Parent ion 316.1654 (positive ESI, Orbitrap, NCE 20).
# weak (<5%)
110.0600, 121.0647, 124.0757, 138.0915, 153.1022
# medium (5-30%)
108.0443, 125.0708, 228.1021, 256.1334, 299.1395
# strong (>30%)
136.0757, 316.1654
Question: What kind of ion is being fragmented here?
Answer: [M+H]+
Question: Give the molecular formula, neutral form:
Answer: C17H21N3O3
Question: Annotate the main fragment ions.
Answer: 299.1395 C17H19N2O3+; 153.1022 C8H13N2O+; 136.0757 C8H10NO+; 125.0708 C6H9N2O+; 108.0443 C6H6NO+
Question: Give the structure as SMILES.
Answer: CCOc1ncccc1CNC(=O)NCc1cccc(OC)c1
Question: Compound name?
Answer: 3-[(2-ETHOXYPYRIDIN-3-YL)METHYL]-1-[(3-METHOXYPHENYL)METHYL]UREA
